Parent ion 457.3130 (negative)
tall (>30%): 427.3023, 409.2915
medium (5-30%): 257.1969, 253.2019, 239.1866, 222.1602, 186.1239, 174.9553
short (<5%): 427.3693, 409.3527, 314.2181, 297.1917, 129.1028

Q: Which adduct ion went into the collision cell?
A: [M-H]-
Q: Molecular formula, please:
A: C21H42N6O5
Q: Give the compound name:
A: LSKL, Inhibitor of Thrombospondin (TSP-1)
Q: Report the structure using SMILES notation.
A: CC(C)CC(N)C(=O)NC(CO)C(=O)NC(CCCCN)C(=O)NC(CC(C)C)C(N)=O
Q: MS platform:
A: Orbitrap ID-X
Q: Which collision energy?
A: 30% (normalized)
